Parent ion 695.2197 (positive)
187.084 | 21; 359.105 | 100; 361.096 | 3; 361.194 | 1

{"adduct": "[2M+Na]+", "formula": "C16H20N2O4S", "smiles": "CC(=O)Nc1cc(NC(=O)CC2(C(=O)O)CCSC2)ccc1C", "instrument": "Bruker timsTOF Pro 2", "collision_energy": "40 eV", "ccs": "248.4"}
